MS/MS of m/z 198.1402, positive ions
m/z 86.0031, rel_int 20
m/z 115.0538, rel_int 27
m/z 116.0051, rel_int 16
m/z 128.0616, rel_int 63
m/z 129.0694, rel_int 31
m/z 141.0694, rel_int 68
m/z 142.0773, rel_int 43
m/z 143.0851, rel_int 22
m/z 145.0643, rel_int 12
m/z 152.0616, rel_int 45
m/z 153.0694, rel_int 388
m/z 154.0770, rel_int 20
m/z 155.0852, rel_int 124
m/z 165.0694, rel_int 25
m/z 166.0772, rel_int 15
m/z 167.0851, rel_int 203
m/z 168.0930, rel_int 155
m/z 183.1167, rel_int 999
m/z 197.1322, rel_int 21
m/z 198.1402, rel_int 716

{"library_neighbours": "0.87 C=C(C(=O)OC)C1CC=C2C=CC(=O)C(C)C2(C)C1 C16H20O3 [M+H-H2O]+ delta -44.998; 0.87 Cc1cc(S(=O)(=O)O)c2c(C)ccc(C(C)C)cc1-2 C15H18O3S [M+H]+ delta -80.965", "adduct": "[M]+", "formula": "C15H18", "name": "guaiazulene", "smiles": "Cc1ccc(C(C)C)cc2c(C)ccc1-2", "instrument": "Orbitrap ID-X", "collision_energy": "stepped or merged NCE 20/30/60"}
